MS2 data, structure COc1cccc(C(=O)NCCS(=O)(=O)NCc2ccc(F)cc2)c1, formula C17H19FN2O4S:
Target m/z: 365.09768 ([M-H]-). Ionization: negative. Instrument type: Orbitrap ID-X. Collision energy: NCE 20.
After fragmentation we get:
strong (>30%): 188.01772 242.04819 365.09654
medium (5-30%): 150.05528
weak (<5%): 63.96198 64.96967
